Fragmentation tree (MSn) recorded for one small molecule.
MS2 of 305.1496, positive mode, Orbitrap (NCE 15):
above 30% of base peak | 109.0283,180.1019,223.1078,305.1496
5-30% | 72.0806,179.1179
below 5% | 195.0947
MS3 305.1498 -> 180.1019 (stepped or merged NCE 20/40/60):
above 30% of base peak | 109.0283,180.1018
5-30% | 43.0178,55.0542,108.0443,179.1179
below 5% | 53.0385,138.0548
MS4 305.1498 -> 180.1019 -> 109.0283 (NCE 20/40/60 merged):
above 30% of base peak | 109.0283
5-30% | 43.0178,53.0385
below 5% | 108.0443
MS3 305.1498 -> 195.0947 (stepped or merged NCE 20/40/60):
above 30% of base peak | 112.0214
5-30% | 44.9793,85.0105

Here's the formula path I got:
C16H21N2O4+ -(C6H7NO2)-> C10H14NO2+ -(C4H9N)-> C6H5O2+
Which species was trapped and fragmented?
[M+H]+
Proposed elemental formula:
C16H20N2O4
Predicted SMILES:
Cc1occc1C(=O)NCCCCNC(=O)c1ccoc1C
